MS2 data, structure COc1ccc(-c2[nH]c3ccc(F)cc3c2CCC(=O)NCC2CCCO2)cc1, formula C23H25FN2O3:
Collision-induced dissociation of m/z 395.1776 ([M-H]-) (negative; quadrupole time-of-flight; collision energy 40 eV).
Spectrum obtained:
strong (>30%): 238.0673 [C15H9FNO-]
medium (5-30%): 100.0769 [C5H10NO-] 114.0931 [C6H12NO-] 124.0771 [C7H10NO-] 142.0871 [C7H12NO2-] 252.0833 [C16H11FNO-] 380.1536 [C22H21FN2O3-] 395.1797 [C23H24FN2O3-]
Ion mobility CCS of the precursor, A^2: 193.9
